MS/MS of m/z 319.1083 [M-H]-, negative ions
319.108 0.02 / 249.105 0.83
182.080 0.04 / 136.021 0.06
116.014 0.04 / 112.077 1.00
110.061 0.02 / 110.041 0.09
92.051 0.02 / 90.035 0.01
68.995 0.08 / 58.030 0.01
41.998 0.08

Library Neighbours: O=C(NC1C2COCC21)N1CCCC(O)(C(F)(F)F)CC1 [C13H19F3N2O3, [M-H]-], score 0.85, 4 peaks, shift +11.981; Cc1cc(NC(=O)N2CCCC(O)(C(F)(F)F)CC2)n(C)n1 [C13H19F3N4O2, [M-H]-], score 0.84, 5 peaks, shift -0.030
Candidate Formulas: C13H17N6O2P (+1.6 ppm), C14H16F4N2O2 (+2.5 ppm), C12H13FN8O2 (+3.2 ppm), C19H19ClF2 (+3.9 ppm); 28 CHNOPSFCl formulas within 5 ppm
Formula: C14H16F4N2O2
Fragments: 249.105 C13H14FN2O2-; 112.077 C6H10NO-; 110.041 C6H5FN-; 68.995 CF3-; 41.998 CNO-
Diagnostic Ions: 41.998 = cyanate
Smiles: O=C(Nc1cccc(F)c1)N1CCC(C(O)C(F)(F)F)CC1
Instrument: Orbitrap ID-X, MSn scans merged into one pseudo-MS2
Collision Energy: stepped or merged NCE 20/30/40/60
